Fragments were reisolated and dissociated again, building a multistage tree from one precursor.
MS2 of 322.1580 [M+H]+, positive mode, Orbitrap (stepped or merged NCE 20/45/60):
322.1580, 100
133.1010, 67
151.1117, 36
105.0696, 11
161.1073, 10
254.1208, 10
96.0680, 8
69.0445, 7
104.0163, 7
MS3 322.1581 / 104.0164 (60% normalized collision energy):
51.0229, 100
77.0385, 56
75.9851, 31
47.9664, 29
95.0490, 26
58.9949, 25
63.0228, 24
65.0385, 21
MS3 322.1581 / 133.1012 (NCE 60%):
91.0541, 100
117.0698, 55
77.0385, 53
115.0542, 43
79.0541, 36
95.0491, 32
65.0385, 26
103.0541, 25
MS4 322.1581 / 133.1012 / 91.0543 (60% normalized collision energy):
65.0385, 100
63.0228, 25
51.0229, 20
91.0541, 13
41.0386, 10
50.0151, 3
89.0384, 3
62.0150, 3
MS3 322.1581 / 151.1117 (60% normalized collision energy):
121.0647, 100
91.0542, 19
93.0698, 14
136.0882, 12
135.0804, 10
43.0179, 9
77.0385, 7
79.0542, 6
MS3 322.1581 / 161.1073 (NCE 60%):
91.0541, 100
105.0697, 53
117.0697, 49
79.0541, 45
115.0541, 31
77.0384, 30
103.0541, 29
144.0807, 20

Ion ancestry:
C16H24N3O2S+, minus C13H18N2O gives C3H6NOS+
C16H24N3O2S+, minus C6H11N3O2S gives C10H13+, minus C3H6 gives C7H7+
- From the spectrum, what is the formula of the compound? C16H23N3O2S
- Translate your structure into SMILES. Cc1cc(C)c(C)c(S(=O)(=O)NCCCn2ccnc2)c1C
- Compound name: N-(3-Imidazol-1-yl-propyl)-2,3,5,6-tetramethyl-benzenesulfonamide
